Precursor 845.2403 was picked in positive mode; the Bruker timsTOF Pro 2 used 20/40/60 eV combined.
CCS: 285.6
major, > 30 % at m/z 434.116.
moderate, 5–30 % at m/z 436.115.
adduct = [2M+Na]+
formula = C21H21N3O4S
